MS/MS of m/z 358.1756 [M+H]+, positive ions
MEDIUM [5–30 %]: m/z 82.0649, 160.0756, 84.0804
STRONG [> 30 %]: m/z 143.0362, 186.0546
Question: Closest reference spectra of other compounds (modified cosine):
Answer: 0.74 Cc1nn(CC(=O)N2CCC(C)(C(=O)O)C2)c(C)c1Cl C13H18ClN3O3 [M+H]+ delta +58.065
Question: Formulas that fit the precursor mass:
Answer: C11H27N5O6S (+0.3 ppm), C19H23N3O4 (-1.5 ppm), C19H26ClF2NO (+3.4 ppm), C10H22F3N9S (+3.4 ppm); 26 CHNOPSFCl formulas within 5 ppm
Question: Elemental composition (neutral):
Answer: C19H23N3O4
Question: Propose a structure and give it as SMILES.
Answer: CCOC(=O)N1CCC(NC(=O)c2c(OC)cnc3ccccc23)CC1
Question: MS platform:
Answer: Orbitrap ID-X
Question: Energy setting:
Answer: 60% (normalized)
